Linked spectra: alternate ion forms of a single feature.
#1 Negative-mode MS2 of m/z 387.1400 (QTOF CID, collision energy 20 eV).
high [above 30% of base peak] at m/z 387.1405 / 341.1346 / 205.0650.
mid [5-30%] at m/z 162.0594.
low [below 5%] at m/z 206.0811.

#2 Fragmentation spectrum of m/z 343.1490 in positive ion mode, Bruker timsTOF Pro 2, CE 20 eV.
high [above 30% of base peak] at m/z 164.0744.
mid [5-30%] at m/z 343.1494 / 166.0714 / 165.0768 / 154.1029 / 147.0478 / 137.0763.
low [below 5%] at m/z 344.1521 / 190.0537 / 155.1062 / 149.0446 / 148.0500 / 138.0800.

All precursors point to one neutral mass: 342.1418 from 387.1400 as [M+HCOO]-, 342.1417 from 343.1490 as [M+H]+.
FORMULA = C16H23FN2O3S
FRAGMENTS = from the [M+H]+ precursor, 190.0537 C7H12NO3S+, 164.0744 C6H14NO2S+, 154.1029 C9H13FN+, 147.0478 C6H11O2S+, 137.0763 C9H10F+
SMILES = Cc1cc(F)ccc1CCNC(=O)NCC1CCS(=O)(=O)CC1
NAME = 1-[(1,1-dioxo-1lambda6-thian-4-yl)methyl]-3-[2-(4-fluoro-2-methylphenyl)ethyl]urea
